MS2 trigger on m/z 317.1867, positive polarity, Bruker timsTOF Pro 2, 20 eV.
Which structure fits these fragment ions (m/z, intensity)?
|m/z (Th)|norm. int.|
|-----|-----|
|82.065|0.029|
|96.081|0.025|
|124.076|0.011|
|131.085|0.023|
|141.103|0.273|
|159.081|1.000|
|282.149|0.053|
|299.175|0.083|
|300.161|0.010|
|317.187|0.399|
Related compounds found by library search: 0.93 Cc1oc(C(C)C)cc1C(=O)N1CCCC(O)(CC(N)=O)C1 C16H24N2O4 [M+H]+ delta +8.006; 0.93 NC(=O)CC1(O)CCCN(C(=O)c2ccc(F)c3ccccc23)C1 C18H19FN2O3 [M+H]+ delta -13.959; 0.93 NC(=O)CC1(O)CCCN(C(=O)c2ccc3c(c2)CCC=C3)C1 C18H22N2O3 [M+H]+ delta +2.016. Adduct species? [M+H]+. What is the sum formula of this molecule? C18H24N2O3. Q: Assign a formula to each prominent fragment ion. 299.175 C18H23N2O2+; 282.149 C18H20NO2+; 159.081 C11H11O+; 141.103 C7H13N2O+. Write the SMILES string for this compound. NC(=O)CC1(O)CCCN(C(=O)c2cccc3c2CCCC3)C1.
